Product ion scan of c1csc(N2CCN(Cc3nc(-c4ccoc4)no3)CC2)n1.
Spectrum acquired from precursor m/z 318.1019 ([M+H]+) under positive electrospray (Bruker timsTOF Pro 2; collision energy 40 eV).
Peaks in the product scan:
-----
* '80.051': 11
* '82.066': 37
* '100.022': 5
* '101.018': 17
* '125.018': 4
* '127.033': 100
* '139.033': 11
* '141.036': 3
* '151.033': 3
* '153.049': 29
* '167.052': 3
* '182.076': 34
-----
Ion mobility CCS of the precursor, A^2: 175.5
